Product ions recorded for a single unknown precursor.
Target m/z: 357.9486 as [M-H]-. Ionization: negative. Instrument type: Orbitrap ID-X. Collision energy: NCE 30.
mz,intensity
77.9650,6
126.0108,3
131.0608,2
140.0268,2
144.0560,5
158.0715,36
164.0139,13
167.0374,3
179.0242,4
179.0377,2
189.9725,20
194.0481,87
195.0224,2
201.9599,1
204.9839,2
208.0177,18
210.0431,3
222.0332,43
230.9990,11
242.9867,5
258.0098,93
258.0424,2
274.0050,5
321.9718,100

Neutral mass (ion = [M-H]-): 357.9486 + 1.0073 = 358.9559 Da.
The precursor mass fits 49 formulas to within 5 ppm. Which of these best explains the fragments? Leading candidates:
C7H13Cl2FNO6PS -1.0 ppm, 66%
C8H11ClN3O5PS2 -2.1 ppm, 82%
C9H11Cl2N3O4S2 -2.6 ppm, 99%
Checked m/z 222.0332 again - fits C9H8N3O2S- under C9H11Cl2N3O4S2, nothing fits under C8H11ClN3O5PS2.
Fragments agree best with C9H11Cl2N3O4S2, which has 5 rings plus double bonds and a -2.6 ppm error.
My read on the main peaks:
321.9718 C9H9ClN3O4S2-, loss of hydrogen chloride (ClH)
258.0098 C9H9ClN3O2S-, loss of ClHO2S
242.9867 C8H6ClN3O2S-, loss of CH4ClO2S
230.9990 C8H8ClN2O2S-, loss of CH2ClNO2S
222.0332 C9H8N3O2S-, loss of Cl2H2O2S
208.0177 C8H6N3O2S-, loss of CH4Cl2O2S
189.9725 C6H5ClNO2S-, loss of C3H5ClN2O2S
77.9650 NO2S-, loss of C9H10Cl2N2O2S
Here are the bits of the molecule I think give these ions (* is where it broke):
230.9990 *c1cc2c(cc1Cl)NC(*)N(C)S2(=O)=O
189.9725 *c1cc(Cl)c(S(N)(=O)=O)cc1*
77.9650 *S(N)(=O)=O
Which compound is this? methyclothiazide, C9H11Cl2N3O4S2, SMILES CN1C(CCl)Nc2cc(Cl)c(S(N)(=O)=O)cc2S1(=O)=O.
